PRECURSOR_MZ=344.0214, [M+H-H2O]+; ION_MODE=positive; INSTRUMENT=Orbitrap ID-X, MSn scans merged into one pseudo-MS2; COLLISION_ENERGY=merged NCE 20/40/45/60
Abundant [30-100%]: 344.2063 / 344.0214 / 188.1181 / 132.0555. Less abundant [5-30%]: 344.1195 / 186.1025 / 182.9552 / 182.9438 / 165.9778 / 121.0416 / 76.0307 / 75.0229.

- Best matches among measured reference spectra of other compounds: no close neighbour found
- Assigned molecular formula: C17H12FNO3S2
- formula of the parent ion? C17H11FNO2S2+
- Main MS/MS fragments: 165.9778 C7H4NS2+; 76.0307 C6H4+; 75.0229 C6H3+
- List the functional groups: ester, ketone, thioether, benzene ring, thiazole, aryl fluoride
- Proposed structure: O=C(CSc1nc2ccccc2s1)OCC(=O)c1ccc(F)cc1
